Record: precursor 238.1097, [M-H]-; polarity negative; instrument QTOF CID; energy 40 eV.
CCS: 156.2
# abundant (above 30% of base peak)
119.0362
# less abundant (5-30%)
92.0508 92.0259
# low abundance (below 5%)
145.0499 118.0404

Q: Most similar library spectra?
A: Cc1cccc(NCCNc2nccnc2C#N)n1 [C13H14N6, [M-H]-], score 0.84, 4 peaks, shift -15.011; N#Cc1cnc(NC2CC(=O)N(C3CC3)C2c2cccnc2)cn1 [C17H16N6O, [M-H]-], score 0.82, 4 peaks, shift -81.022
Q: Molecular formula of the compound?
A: C13H13N5
Q: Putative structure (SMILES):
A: N#Cc1nccnc1NCCNc1ccccc1
